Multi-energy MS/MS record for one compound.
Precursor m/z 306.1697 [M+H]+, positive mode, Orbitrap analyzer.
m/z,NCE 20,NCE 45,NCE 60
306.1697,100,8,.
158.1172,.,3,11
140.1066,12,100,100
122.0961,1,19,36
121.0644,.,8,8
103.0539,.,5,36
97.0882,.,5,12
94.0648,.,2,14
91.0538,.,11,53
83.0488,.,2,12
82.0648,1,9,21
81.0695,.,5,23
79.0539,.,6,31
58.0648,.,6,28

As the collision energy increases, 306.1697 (C17H24NO4+) gives way to 140.1066 (C8H14NO+) as the dominant ion.
fragments	158.1172 C8H16NO2+; 140.1066 C8H14NO+; 122.0961 C8H12N+; 103.0539 C8H7+; 97.0882 C6H11N+; 94.0648 C6H8N+; 91.0538 C7H7+; 83.0488 C5H7O+
formula	C17H23NO4
class	Alkaloids and derivatives / Tropane alkaloids
smiles	CN1C2CC(OC(=O)C(CO)c3ccccc3)CC1C(O)C2
name	anisodamine
main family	Solanaceae
